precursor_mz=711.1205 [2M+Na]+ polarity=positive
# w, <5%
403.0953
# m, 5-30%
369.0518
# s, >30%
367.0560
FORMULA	C14H17FN2O3S2
INSTRUMENT	Bruker timsTOF Pro 2
COLLISION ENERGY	20 eV
CCS	257.6
